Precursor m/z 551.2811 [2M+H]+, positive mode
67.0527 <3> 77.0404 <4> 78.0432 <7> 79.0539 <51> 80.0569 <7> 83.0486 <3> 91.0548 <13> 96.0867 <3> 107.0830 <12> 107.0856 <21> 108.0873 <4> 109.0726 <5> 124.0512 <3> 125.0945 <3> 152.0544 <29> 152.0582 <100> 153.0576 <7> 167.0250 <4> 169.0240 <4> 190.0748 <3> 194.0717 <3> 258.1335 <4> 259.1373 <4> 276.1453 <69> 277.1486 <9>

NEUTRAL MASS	275.1382
FORMULA	C13H17N5O2
FRAGMENTS	276.1453 C13H18N5O2+, 152.0582 C5H6N5O+, 107.0856 C8H11+, 91.0548 C7H7+, 79.0539 C6H7+
SMILES	Cn1nnc2c(=O)n(CC3CCC4(CCC4)O3)cnc21
INSTRUMENT	Bruker timsTOF Pro 2
COLLISION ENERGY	60 eV
CCS	236.5
